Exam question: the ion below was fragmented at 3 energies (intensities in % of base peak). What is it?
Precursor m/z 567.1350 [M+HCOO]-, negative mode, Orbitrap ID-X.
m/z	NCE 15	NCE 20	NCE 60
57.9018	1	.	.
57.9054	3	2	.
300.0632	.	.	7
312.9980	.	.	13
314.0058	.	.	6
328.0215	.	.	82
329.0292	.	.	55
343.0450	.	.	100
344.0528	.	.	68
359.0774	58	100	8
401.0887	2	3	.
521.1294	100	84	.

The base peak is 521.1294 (C24H25O13-) when the collision energy is low and 343.0450 (C17H11O8-) when it is high.
Major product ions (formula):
521.1294 C24H25O13-; 359.0774 C18H15O8-; 344.0528 C17H12O8-; 343.0450 C17H11O8-
What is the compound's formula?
C24H26O13
Class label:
Phenylpropanoids and polyketides / Isoflavonoids
Classify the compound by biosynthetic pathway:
Shikimates and Phenylpropanoids; Isoflavonoids
Can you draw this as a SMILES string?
COc1cc(-c2coc3cc(OC4OC(CO)C(O)C(O)C4O)c(OC)c(O)c3c2=O)cc(O)c1OC
Identified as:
Iridin
